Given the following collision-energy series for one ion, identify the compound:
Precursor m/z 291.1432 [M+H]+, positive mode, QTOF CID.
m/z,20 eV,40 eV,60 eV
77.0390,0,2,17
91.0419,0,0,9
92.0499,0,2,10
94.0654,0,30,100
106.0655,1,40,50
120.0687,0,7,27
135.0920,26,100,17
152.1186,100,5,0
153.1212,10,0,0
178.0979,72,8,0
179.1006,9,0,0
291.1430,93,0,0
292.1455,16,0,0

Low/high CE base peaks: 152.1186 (C8H14N3+) / 94.0654 (C6H8N+).
{"fragments": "178.0979 C9H12N3O+, 152.1186 C8H14N3+, 135.0920 C8H11N2+, 120.0687 C7H8N2+, 106.0655 C7H8N+, 94.0654 C6H8N+, 92.0499 C6H6N+, 77.0390 C6H5+", "formula": "C12H17F3N4O", "smiles": "CN(C)c1cccc(CNC(=O)NCCC(F)(F)F)n1"}
